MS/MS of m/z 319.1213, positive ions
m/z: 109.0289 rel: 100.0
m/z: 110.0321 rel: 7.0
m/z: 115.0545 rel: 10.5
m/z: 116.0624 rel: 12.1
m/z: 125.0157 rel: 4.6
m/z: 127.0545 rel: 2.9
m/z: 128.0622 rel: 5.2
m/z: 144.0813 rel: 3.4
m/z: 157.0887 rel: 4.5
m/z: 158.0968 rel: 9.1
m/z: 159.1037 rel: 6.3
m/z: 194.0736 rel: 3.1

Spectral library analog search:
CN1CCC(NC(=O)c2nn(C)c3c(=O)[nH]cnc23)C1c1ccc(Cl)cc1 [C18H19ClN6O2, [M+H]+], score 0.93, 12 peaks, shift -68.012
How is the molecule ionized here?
[M+H]+
Formula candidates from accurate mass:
C8H21ClFN6O2P (+1.3 ppm), C12H22ClF3N2S (-1.3 ppm), C17H19ClN2O2 (+1.6 ppm), C11H23FO7S (-2.6 ppm), C16H24Cl2O2 (-4.1 ppm); 59 CHNOPSFCl formulas within 10 ppm
What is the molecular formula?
C17H19ClN2O2
Can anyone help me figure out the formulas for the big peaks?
159.1037 C11H13N+, 158.0968 C11H12N+, 116.0624 C9H8+, 115.0545 C9H7+, 109.0289 C6H5O2+
Please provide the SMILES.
Cc1occc1C(=O)NC1CCN(C)C1c1ccc(Cl)cc1
Which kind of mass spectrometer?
Bruker timsTOF Pro 2
CE:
60 eV
CCS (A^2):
177.2
